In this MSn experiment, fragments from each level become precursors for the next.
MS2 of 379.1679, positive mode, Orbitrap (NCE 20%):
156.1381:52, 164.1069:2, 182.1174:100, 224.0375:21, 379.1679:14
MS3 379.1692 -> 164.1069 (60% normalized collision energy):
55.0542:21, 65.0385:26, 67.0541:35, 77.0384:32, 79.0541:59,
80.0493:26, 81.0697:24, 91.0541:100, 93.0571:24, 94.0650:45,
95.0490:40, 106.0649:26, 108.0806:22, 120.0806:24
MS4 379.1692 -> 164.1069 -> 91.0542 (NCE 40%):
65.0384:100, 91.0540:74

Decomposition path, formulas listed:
C19H27N2O4S+ -(C9H13NO3S)-> C10H14NO+ -(C3H7NO)-> C7H7+
Question: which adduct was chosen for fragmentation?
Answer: [M+H]+
Question: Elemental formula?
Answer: C19H26N2O4S
Question: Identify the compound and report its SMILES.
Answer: CSc1cc2c(cc1NC(=O)N1CCC(C3CCOCC3)C1)OCCO2
